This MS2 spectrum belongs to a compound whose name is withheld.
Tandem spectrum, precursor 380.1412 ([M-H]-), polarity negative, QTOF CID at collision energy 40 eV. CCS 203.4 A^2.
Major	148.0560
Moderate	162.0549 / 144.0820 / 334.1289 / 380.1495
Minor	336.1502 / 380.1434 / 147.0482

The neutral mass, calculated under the [M-H]- assumption, is 380.1412 + 1.0073 = 381.1485 Da.
formula_candidates=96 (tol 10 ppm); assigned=C21H20FN3O3; error=-1.0 ppm; rdbe=13
Fragment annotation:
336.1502 C20H19FN3O-, loss of carbon dioxide (CO2)
162.0549 C9H8NO2-, loss of C12H11FN2O
148.0560 C9H7FN-, loss of C12H12N2O3
144.0820 C10H10N-, loss of C11H9FN2O3
Possible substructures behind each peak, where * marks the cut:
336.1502 *CCN(*)c1cccc(C(C)NC(=O)c2cc3c(C)c(F)ccc3[nH]2)c1
162.0549 *c1cccc(N2CCOC2=O)c1
148.0560 *c1cc2c(C)c(F)ccc2[nH]1
The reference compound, Cc1c(F)ccc2[nH]c(C(=O)NC(C)c3cccc(N4CCOC4=O)c3)cc12, has the formula C21H20FN3O3.
